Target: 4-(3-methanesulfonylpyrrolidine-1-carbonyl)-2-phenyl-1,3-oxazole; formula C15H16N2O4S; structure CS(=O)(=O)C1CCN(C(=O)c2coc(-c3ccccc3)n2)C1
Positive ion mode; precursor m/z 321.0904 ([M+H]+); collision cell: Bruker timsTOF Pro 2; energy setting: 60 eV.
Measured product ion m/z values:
+++, > 30 %: 89.0391 / 116.0500 [C8H6N+]
++, 5–30 %: 144.0451 [C9H6NO+] / 172.0400 [C10H6NO2+]
+, ≤ 5 %: 77.0394 [C6H5+]
Ion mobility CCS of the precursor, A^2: 170.2
